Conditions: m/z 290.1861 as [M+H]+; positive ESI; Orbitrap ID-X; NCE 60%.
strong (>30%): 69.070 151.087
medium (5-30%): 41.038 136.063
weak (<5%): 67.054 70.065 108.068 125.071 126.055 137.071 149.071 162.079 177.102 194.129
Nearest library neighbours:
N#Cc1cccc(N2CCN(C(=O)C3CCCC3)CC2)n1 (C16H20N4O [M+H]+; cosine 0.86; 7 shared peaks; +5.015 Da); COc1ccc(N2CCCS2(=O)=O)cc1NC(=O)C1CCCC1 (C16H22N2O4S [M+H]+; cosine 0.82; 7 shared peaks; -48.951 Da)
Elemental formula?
C16H23N3O2
Suggested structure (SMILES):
COc1ccc(N2CCN(C(=O)C3CCCC3)CC2)nc1
